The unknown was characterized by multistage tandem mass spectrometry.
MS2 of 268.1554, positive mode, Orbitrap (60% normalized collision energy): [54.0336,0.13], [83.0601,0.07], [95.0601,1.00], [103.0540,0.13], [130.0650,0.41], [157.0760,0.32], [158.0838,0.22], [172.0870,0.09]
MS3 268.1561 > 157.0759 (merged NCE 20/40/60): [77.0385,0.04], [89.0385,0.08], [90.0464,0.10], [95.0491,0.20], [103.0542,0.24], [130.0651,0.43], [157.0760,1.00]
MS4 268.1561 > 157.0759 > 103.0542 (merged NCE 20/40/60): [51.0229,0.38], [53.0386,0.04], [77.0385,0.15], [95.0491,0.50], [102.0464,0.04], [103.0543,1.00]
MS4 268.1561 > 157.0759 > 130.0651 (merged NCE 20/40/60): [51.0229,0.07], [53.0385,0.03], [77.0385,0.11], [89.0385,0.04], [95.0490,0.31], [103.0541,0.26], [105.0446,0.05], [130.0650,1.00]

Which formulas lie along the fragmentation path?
C15H18N5+ -(C5H9N3)-> C10H9N2+ -(C2H2N2)-> C8H7+
C15H18N5+ -(C5H9N3)-> C10H9N2+ -(CHN)-> C9H8N+
Adduct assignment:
[M+H]+
Provide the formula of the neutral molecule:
C15H17N5
Deduced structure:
Cn1ccnc1CNCc1ccc(-n2ccnc2)cc1
